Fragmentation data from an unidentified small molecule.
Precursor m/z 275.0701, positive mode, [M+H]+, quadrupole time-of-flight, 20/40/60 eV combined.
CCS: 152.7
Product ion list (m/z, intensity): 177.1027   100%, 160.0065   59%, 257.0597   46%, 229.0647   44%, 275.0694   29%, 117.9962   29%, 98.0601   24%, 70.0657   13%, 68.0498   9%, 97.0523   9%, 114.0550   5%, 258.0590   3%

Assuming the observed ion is [M+H]+, M is 275.0701 - 1.0073 = 274.0628 Da.
The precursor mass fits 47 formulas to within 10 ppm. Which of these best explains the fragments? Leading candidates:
C10H12ClFN4O2 -1.7 ppm, 73%
C10H14N2O5S +1.8 ppm, 99%
C7H15FN2O6S -2.4 ppm, 82%
C8H16F2N2O2S2 +2.5 ppm, 99%
C11H16ClN2O2P -3.5 ppm, 82%
Equal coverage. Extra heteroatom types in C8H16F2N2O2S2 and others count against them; C10H14N2O5S stands (+1.8 ppm, RDBE 5).
Can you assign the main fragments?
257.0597 C10H13N2O4S+, loss of water (H2O)
229.0647 C9H13N2O3S+, loss of formic acid (or H2O + CO) (CH2O2)
160.0065 C5H6NO3S+, loss of C5H9NO2
117.9962 C3H4NO2S+, loss of C7H11NO3
98.0601 C5H8NO+, loss of C5H7NO4S
70.0657 C4H8N+, loss of C6H7NO5S; pyrrolinium (proline/pyrrolidine immonium)
68.0498 C4H6N+, loss of C6H9NO5S
Pieces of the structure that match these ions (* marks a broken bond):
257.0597 *C(=O)C1CCN(S(=O)(=O)c2c(C)noc2C)C1
229.0647 *C1CCN(S(=O)(=O)c2c(C)noc2C)C1
160.0065 *S(=O)(=O)c1c(C)noc1C
98.0601 *c1c(C)noc1C
The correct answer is 1-[(3,5-dimethyl-1,2-oxazol-4-yl)sulfonyl]pyrrolidine-3-carboxylic acid, C10H14N2O5S, SMILES Cc1noc(C)c1S(=O)(=O)N1CCC(C(=O)O)C1.
